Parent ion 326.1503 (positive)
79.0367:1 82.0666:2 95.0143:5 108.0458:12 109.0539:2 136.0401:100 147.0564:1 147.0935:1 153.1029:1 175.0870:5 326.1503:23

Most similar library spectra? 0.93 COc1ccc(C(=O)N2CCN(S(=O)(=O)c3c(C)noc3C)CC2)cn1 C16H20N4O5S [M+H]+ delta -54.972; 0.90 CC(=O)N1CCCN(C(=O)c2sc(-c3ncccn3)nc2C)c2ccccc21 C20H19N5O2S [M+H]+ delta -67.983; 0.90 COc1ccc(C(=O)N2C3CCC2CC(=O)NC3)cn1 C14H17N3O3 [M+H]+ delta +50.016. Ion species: [M+H]+. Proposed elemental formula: C18H19N3O3. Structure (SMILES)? CC(=O)N1CCCN(C(=O)c2ccc(=O)n(C)c2)c2ccccc21. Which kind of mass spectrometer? Bruker timsTOF Pro 2. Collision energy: 20/40/60 eV combined. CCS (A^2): 172.0.
